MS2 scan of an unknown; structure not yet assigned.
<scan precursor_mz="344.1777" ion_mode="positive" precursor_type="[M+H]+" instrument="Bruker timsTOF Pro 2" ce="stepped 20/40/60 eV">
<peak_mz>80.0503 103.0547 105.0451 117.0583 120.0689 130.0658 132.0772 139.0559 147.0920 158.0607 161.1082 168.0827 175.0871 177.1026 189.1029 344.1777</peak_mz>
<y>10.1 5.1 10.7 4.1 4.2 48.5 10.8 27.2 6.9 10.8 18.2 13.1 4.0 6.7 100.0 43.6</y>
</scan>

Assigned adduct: [M+H]+. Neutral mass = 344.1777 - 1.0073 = 343.1704 Da.
Tolerance 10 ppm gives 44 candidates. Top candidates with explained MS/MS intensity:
C21H26ClNO +0.4 ppm, 96%
C20H26NO2P +0.9 ppm, 96%
C19H22FN3O2 +2.4 ppm, 100%
C22H21N3O +5.7 ppm, 96%
C12H19F2N9O +6.9 ppm, 100%
Fragment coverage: C19H22FN3O2 equals C12H19F2N9O. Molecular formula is C19H22FN3O2 (+2.4 ppm, RDBE 10).
Identify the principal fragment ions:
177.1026 C10H13N2O+, loss of C9H10FNO
175.0871 C10H11N2O+, loss of C9H12FNO
168.0827 C9H11FNO+, loss of C10H12N2O
147.0920 C9H11N2+, loss of C10H12FNO2
139.0559 C8H8FO+, loss of C11H15N3O
105.0451 C6H5N2+, loss of C13H18FNO2
103.0547 C8H7+, loss of C11H16FN3O2
Assign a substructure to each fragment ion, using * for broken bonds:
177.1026 *C1CC(=O)N(C)C1c1ccncc1
175.0871 *C1CC(=O)N(C)C1c1ccncc1
168.0827 *CNCc1cccc(OC)c1F
139.0559 *Cc1cccc(OC)c1F
Identified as (4S,5R)-4-({[(2-fluoro-3-methoxyphenyl)methyl]amino}methyl)-1-methyl-5-(pyridin-4-yl)pyrrolidin-2-one (C19H22FN3O2); SMILES: COc1cccc(CNCC2CC(=O)N(C)C2c2ccncc2)c1F
